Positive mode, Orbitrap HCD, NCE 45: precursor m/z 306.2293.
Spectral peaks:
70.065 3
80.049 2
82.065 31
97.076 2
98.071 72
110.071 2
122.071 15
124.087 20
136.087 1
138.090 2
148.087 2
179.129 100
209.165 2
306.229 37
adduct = [M+H]+
neutral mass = 305.2216
formula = C16H27N5O
fragments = 179.129 C9H15N4+; 124.087 C6H10N3+; 122.071 C6H8N3+; 98.071 C4H8N3+; 82.065 C5H8N+
rdbe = 6
smiles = Cn1ccnc1N1CCN(CC(=O)NC2CCCCC2)CC1
